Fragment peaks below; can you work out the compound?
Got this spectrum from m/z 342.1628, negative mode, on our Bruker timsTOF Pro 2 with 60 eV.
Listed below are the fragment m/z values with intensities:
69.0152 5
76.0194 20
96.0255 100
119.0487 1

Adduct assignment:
[M-H]-
Empirical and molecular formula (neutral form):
C19H22FN3O2
Functional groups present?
amide, alcohol, tertiary amine, benzene ring, pyridine, piperidine, aryl fluoride
What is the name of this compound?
N-[1-benzyl-4-(hydroxymethyl)piperidin-3-yl]-5-fluoropyridine-3-carboxamide
Putative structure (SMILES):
O=C(NC1CN(Cc2ccccc2)CCC1CO)c1cncc(F)c1
